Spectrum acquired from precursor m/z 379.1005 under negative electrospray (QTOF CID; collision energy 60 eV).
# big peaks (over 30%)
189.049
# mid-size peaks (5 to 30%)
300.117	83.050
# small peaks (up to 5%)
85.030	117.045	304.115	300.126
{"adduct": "[M+Cl]-", "neutral_mass": "344.1307", "precursor_ion": "C17H20ClN4O2S-", "fragments": "300.117 C16H18N3OS-; 189.049 C10H9N2S-; 83.050 C5H7O-", "formula": "C17H20N4O2S", "rdbe": "10", "groups": "amide, urea, benzene ring, piperidine, thiazole", "smiles": "Cc1csc(-c2cccc(NC(=O)C3CCCN(C(N)=O)C3)c2)n1", "name": "N3-[3-(4-methyl-1,3-thiazol-2-yl)phenyl]piperidine-1,3-dicarboxamide"}
